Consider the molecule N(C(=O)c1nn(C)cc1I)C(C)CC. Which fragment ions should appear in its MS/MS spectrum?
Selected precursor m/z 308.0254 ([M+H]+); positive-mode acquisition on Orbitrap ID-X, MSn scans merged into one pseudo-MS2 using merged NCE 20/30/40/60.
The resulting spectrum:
{"mz": [308.026,251.963,234.936,108.032,82.052,80.037,53.026,52.018,43.029,42.034], "intensity": [16.7,19.4,100.0,16.3,2.1,18.8,5.8,4.4,5.7,4.7]}
